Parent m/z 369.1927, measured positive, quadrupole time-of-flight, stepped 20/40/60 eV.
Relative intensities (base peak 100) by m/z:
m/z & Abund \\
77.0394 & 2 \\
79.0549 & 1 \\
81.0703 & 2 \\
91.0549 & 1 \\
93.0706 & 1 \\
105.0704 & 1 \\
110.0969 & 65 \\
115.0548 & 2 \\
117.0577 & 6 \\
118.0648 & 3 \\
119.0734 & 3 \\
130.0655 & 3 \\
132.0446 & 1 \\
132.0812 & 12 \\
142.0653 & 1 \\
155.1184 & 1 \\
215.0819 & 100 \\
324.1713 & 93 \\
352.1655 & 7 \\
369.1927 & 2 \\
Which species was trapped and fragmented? [M+H]+. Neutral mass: 368.1848. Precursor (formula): C20H25N4O3+. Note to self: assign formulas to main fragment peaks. 352.1655 C20H22N3O3+; 324.1713 C19H22N3O2+; 215.0819 C12H11N2O2+; 132.0812 C9H10N+; 110.0969 C7H12N+. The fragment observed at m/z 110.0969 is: C7H12N+. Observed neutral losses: H3N (ammonia) to 352.1655, CH3NO (formamide (or NH3 + CO)) to 324.1713. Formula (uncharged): C20H24N4O3. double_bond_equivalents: 11. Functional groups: amide, phenol, benzene ring, pyrrolidine, pyrazole. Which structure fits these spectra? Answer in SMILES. CCc1ccccc1-n1cc(O)c(C(=O)N2CC3CCCC3C2C(N)=O)n1.
